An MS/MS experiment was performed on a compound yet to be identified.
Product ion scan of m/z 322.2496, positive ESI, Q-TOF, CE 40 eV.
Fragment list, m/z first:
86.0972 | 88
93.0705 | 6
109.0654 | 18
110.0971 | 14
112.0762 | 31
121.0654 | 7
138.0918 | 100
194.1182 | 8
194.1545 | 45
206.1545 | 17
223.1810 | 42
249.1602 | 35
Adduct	[M+H]+
Formula	C18H31N3O2
Rdbe	5
Smiles	CC(N)C(C)C(=O)N1CCC2(CC1)CC2C(=O)N1CCCCC1
Name	3-amino-2-methyl-1-[1-(piperidine-1-carbonyl)-6-azaspiro[2.5]octan-6-yl]butan-1-one
